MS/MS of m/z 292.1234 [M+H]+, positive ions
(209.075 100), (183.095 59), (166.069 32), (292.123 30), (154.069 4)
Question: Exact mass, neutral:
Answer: 291.1154
Question: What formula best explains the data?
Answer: C13H17N5OS
Question: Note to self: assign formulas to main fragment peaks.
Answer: 209.075 C10H13N2OS+; 183.095 C9H15N2S+; 166.069 C9H12NS+
Question: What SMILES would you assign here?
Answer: O=C(NCCc1nc2c(s1)CCCC2)Nc1cn[nH]c1
Question: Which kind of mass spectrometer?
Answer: Bruker timsTOF Pro 2
Question: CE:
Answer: 20 eV
Question: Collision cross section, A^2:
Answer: 171.3
